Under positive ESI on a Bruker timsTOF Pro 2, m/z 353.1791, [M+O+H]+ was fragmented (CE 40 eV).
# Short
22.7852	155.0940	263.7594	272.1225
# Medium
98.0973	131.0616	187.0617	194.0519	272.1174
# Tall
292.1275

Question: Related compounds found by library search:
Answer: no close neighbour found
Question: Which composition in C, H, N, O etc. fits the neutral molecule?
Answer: C17H22F2N4O
Question: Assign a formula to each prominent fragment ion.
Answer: 292.1275 C15H16F2N3O+, 272.1174 C15H15FN3O+, 194.0519 C9H6F2N3+, 98.0973 C6H12N+
Question: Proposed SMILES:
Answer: CN(C)CC1CCCCN1C(=O)c1cccc2[nH]c(C(F)F)nc12
